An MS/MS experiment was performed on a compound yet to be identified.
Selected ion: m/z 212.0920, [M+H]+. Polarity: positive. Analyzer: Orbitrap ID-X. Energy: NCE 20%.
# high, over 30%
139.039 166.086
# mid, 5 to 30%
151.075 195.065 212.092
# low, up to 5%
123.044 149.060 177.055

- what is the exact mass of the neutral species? 211.0845
- PRECURSOR_FORMULA: C10H14NO4+
- Molecular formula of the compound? C10H13NO4
- Ring/double-bond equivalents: 5
- Contained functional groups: carboxylic acid, phenol, primary amine, benzene ring
- Structure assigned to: methyldopa
- What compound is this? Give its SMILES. CC(N)(Cc1ccc(O)c(O)c1)C(=O)O
